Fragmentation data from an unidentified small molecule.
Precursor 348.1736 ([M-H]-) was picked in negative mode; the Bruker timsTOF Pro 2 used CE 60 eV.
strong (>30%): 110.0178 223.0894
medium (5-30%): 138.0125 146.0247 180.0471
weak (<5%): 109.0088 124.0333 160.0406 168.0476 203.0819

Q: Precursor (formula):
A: C18H23FN3O3-
Q: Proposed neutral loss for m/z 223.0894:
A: C7H11NO
Q: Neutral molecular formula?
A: C18H24FN3O3
Q: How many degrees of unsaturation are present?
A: 8
Q: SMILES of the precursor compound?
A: O=C(NC1CCCCC1)N1CCN(C(=O)c2ccc(O)cc2F)CC1
